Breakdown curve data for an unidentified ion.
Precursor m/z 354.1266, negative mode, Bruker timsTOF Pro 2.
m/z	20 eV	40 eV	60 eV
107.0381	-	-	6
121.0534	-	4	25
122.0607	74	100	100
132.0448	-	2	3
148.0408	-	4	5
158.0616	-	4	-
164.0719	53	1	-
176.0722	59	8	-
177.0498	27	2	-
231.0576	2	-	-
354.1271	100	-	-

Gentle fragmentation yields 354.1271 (C19H17FN3O3-) as the main ion, while stronger fragmentation makes 122.0607 (C7H8NO-) the main ion.
1. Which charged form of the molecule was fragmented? [M-H]-
2. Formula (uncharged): C19H18FN3O3
3. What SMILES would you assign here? Cc1ccc(NC(=O)CCCc2nc(-c3ccc(F)cc3)no2)c(O)c1
